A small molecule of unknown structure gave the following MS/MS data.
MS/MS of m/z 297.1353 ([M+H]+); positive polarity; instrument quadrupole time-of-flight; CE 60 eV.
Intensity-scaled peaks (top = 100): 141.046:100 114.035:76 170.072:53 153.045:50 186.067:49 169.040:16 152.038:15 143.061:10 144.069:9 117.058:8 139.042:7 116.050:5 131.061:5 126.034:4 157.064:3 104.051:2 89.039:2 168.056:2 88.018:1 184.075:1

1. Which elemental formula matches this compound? C16H16N4O2
2. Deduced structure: COCC1(c2nc(-c3cc(N)nc4ccccc34)no2)CC1
3. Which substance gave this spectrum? 4-{5-[1-(methoxymethyl)cyclopropyl]-1,2,4-oxadiazol-3-yl}quinolin-2-amine
